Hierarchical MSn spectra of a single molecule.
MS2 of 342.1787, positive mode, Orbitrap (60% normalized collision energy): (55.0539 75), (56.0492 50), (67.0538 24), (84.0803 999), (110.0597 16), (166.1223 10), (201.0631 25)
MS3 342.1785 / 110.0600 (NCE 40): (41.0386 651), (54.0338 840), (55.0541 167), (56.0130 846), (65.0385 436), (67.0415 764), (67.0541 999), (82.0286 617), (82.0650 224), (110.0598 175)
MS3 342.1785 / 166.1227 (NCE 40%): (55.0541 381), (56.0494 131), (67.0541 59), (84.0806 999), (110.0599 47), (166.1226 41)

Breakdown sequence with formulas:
C17H23F3N3O+, minus C11H15F3N2 gives C6H8NO+
C17H23F3N3O+, minus C7H7F3N2 gives C10H16NO+
1. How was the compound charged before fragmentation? [M+H]+
2. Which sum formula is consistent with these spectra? C17H22F3N3O
3. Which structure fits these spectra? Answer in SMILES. CN(c1ncccc1C(F)(F)F)C1CCCN(C(=O)CC2CC2)C1
